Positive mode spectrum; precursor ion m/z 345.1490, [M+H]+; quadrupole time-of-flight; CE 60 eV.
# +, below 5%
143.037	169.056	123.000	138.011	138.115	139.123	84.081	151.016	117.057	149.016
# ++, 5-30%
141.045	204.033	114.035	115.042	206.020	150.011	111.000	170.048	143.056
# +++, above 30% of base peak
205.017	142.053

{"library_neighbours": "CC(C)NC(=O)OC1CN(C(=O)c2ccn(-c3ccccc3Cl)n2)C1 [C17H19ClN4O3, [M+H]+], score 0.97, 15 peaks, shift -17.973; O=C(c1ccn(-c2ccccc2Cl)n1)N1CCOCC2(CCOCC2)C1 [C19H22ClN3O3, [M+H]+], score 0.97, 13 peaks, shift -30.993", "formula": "C18H21ClN4O", "smiles": "O=C(c1ccn(-c2cccc(Cl)c2)n1)N1CCN2CCCCC2C1"}
